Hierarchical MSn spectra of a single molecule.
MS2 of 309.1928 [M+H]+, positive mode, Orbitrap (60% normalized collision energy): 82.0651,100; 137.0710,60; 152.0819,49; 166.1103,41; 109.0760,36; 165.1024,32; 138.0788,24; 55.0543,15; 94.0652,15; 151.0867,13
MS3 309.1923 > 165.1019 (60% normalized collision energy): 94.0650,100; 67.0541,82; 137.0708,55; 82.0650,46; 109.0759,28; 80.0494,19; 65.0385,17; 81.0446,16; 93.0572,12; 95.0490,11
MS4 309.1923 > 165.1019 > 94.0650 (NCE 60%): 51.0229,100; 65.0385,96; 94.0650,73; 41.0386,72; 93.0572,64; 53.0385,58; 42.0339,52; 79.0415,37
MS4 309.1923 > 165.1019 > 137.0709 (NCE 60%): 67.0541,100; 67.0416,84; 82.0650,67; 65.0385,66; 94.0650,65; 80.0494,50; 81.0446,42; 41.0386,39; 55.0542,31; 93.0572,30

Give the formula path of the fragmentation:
C15H25N4O3+ -(C6H12N2O2)-> C9H13N2O+ -(C3H5NO)-> C6H8N+
C15H25N4O3+ -(C6H12N2O2)-> C9H13N2O+ -(C2H4)-> C7H9N2O+
- Neutral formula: C15H24N4O3
- What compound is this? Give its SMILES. CCNC(=O)N1CCCCC1c1nnc(C2CCOCC2)o1
